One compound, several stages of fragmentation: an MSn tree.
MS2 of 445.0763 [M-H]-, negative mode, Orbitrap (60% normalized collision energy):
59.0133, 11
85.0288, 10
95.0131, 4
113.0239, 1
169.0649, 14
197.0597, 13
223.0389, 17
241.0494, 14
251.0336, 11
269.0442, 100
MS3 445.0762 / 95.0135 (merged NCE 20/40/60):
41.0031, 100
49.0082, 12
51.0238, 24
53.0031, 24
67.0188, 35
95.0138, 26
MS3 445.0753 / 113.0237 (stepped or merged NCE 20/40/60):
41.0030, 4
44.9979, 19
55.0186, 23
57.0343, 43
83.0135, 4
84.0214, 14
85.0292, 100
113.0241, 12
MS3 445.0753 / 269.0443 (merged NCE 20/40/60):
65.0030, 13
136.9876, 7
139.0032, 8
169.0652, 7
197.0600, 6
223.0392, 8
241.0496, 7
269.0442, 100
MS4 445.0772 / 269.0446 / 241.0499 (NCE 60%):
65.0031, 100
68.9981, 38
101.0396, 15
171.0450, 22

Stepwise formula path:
C21H17O11-, minus C16H14O9 gives C5H3O2-
C21H17O11-, minus C16H12O8 gives C5H5O3-
C21H17O11-, minus C6H8O6 gives C15H9O5-, minus CO gives C14H9O4-
{"formula": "C21H18O11", "np_class": "Shikimates and Phenylpropanoids; Flavonoids; Flavones", "smiles": "O=C(O)C1OC(Oc2cc3oc(-c4ccccc4)cc(=O)c3c(O)c2O)C(O)C(O)C1O", "name": "Baicalin", "main_genus": "Scutellaria"}
